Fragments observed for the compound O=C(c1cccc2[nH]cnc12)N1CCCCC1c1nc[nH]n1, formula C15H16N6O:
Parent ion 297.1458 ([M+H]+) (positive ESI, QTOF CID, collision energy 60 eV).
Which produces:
{84.0805, 24}; {90.0340, 309};
{117.0452, 999}; {145.0401, 310};
{145.0519, 61}
CCS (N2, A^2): 167.9
